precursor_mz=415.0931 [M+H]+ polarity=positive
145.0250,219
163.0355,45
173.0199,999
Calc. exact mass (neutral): 414.0861. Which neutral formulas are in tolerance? C24H18N2OS2 (-0.6 ppm), C18H17F3N2O4S (-0.7 ppm), C13H12F2N8O6 (+2.5 ppm); 139 CHNOPSFCl formulas within 5 ppm. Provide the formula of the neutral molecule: C18H17F3N2O4S. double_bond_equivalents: 10. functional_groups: amide, methoxy, aniline nitrogen, sulfonamide, benzene ring, trifluoromethyl. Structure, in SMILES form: COc1ccc(N2CCCS2(=O)=O)cc1NC(=O)c1cccc(C(F)(F)F)c1. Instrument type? Orbitrap ID-X. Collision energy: 60% (normalized).
